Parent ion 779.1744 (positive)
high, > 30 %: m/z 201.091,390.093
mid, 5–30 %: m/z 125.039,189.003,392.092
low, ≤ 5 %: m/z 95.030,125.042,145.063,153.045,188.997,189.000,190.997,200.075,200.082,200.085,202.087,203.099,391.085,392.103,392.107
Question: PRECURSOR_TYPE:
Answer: [2M+H]+
Question: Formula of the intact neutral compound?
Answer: C18H16FN3O4S
Question: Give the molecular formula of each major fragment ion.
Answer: 125.039 C7H6FO+
Question: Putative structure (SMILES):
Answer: COc1cc(S(=O)(=O)Nc2nnc(-c3ccc4c(c3)CCC4)o2)ccc1F
Question: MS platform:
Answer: Bruker timsTOF Pro 2
Question: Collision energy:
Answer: 20/40/60 eV combined
